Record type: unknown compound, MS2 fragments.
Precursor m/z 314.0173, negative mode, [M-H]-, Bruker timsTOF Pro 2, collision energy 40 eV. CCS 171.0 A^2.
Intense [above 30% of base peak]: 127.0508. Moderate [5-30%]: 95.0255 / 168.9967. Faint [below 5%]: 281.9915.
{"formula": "C12H11ClFN3O2S", "smiles": "COCCC(=O)Nc1nnc(-c2c(F)cccc2Cl)s1"}
